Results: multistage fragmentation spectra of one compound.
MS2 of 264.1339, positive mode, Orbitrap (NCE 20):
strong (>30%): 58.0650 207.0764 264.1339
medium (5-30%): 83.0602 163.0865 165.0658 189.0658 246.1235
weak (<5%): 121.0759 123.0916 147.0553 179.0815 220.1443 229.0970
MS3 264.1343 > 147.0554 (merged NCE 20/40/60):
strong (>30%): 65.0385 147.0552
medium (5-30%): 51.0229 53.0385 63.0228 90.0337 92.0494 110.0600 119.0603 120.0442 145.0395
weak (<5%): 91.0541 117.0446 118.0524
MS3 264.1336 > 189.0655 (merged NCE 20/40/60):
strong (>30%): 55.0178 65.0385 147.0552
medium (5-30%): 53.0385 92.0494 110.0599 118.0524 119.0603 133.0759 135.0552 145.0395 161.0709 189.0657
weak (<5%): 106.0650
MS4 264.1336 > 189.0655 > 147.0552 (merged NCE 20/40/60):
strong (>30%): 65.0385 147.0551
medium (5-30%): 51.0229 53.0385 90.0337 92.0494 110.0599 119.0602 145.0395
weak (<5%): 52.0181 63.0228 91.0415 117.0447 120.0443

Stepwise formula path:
C13H18N3O3+ -(C5H11NO2)-> C8H7N2O+
C13H18N3O3+ -(C3H9NO)-> C10H9N2O2+ -(C2H2O)-> C8H7N2O+
Question: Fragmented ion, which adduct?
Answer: [M+H]+
Question: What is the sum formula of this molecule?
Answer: C13H17N3O3
Question: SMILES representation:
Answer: Cn1nccc1C1C(C(=O)O)CCC(=O)N1C1CC1
